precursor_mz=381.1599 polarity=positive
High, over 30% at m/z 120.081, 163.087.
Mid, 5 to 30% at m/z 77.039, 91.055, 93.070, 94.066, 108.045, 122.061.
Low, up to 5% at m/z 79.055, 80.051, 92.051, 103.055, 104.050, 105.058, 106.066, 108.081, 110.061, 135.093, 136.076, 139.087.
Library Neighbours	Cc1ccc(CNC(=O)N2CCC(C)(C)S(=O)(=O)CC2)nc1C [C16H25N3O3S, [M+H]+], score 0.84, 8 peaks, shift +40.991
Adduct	[M+H]+
Formula	C17H24N4O4S
Smiles	CNC(=O)C1CCS(=O)(=O)C12CN(C(=O)NCc1cnc(C)cc1C)C2
Instrument	Bruker timsTOF Pro 2
Collision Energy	60 eV
Ccs	185.2
